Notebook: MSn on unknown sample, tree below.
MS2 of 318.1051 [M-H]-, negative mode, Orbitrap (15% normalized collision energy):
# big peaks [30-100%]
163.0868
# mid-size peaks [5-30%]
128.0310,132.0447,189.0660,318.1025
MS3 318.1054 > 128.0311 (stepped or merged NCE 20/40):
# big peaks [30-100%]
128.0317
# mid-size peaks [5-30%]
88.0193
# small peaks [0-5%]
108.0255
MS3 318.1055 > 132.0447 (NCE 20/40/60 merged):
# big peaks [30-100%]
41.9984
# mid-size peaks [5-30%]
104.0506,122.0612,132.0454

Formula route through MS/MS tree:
C16H14F2N3O2- -(C10H10N2O2)-> C6H4F2N-
C16H14F2N3O2- -(C8H8F2N2O)-> C8H6NO-
Q: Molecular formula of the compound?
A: C16H15F2N3O2
Q: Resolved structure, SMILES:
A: CNC(=O)Cc1ccc(NC(=O)Nc2c(F)cccc2F)cc1
